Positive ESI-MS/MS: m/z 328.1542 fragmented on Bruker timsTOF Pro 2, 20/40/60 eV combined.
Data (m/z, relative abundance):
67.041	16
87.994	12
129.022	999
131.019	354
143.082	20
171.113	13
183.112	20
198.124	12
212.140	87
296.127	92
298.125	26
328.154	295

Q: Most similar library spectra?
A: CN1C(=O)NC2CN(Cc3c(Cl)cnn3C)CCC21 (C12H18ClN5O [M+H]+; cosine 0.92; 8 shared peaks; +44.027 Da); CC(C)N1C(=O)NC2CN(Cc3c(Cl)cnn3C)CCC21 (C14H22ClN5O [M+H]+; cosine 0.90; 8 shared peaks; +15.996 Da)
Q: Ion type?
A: [M+H]+
Q: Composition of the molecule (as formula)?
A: C14H22ClN5O2
Q: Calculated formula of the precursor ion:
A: C14H23ClN5O2+
Q: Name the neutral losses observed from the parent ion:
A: CH4O (methanol) to 296.127
Q: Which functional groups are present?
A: methoxy; tertiary amine; urea; piperidine; pyrazole; aryl chloride
Q: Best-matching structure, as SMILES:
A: COCCN1C(=O)NC2CN(Cc3c(Cl)cnn3C)CCC21
